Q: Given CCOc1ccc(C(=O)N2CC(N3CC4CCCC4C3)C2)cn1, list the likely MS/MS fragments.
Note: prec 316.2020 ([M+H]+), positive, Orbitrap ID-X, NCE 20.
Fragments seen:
{"msms": {"112.112": [27, "C7H14N+"], "124.112": [23, "C8H14N+"], "150.055": [211, "C8H8NO2+"], "150.128": [798, "C10H16N+"], "165.138": [29, "C10H17N2+"], "166.146": [45, "C10H18N2+"], "207.113": [21, "C11H15N2O2+"], "273.160": [42, "C16H21N2O2+"], "316.202": [1000, "C18H26N3O2+"]}}
